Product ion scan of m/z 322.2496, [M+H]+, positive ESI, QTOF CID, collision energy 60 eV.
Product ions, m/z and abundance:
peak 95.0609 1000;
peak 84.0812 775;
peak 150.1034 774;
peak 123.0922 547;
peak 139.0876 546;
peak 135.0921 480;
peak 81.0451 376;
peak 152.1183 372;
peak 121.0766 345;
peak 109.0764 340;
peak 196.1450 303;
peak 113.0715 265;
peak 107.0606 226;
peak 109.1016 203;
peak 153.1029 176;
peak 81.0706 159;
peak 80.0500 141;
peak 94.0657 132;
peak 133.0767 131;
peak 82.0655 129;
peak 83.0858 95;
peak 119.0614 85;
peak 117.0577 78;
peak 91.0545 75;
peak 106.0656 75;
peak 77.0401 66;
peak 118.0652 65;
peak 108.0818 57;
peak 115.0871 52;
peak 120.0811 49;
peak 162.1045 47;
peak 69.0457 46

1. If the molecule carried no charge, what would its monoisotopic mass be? 321.2416
2. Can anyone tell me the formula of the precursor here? C18H32N3O2+
3. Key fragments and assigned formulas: 152.1183 C8H14N3+; 150.1034 C8H12N3+; 139.0876 C7H11N2O+; 135.0921 C8H11N2+; 123.0922 C7H11N2+; 95.0609 C5H7N2+; 84.0812 C5H10N+; 81.0451 C4H5N2+
4. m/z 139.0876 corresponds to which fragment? C7H11N2O+
5. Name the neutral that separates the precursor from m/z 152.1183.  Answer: C10H18O2
6. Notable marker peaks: 84.0812 = tetrahydropyridinium (piperidine type)
7. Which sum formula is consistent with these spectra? C18H31N3O2
8. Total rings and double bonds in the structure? 5
9. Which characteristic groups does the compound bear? amide; alcohol; piperidine; pyrazole
10. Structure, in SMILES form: CCC(CC(=O)N1CCC(c2ccnn2CCO)CC1)C(C)C
